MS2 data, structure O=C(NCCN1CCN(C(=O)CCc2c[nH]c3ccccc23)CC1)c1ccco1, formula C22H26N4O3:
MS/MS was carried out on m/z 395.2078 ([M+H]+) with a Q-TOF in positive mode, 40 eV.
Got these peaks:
strong (>30%): 130.066 138.056
medium (5-30%): 95.014 224.140
weak (<5%): 87.093 113.108
Collision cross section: 192.8
